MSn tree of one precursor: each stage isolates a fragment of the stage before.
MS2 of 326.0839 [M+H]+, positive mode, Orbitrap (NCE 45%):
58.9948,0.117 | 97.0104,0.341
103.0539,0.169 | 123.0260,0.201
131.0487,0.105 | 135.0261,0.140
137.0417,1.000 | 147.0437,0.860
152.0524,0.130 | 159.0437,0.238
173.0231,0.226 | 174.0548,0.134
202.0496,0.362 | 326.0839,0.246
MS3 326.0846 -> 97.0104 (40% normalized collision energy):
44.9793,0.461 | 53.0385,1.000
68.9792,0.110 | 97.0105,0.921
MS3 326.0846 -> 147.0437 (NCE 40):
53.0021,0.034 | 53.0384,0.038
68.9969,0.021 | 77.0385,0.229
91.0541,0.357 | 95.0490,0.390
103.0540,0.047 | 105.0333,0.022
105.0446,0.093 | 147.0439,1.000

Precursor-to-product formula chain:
C18H16NO3S+ -(C13H11NO3)-> C5H5S+
C18H16NO3S+ -(C9H9NOS)-> C9H7O2+
- What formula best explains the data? C18H15NO3S
- Deduced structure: c1ccc2oc(C(=O)N3CCC(c4cccs4)C3)cc(=O)c2c1
